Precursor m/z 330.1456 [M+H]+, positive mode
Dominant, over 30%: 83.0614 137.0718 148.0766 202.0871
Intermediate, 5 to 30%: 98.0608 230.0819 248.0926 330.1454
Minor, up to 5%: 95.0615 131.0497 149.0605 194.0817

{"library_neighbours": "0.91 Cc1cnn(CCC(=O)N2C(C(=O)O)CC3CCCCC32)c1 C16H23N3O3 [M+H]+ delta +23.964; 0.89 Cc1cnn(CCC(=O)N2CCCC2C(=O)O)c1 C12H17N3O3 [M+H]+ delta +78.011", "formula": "C17H19N3O4", "fragments": "248.0926 C13H14NO4+, 202.0871 C12H12NO2+, 148.0766 C9H10NO+, 137.0718 C7H9N2O+, 83.0614 C4H7N2+", "smiles": "Cc1cnn(CCC(=O)N2CCOc3ccccc3C2C(=O)O)c1", "instrument": "Bruker timsTOF Pro 2", "collision_energy": "20/40/60 eV combined", "ccs": "175.3"}
